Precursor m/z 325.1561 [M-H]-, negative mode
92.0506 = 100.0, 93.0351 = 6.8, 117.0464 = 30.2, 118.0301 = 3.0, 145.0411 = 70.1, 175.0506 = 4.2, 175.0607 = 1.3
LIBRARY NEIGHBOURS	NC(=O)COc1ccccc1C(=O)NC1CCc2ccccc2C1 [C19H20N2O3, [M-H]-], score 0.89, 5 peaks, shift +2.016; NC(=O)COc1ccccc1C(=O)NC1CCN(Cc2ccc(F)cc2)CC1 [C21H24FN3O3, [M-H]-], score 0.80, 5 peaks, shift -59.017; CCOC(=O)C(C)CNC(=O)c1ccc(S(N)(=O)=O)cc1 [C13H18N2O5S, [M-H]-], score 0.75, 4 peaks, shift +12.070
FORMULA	C19H22N2O3
FRAGMENTS	175.0506 C9H7N2O2-; 145.0411 C8H5N2O-; 93.0351 C6H5O-; 92.0506 C6H6N-
GROUPS	amide; benzene ring
SMILES	CCC(CNC(=O)c1ccccc1OCC(N)=O)c1ccccc1
INSTRUMENT	Bruker timsTOF Pro 2
COLLISION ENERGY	60 eV
CCS	180.9
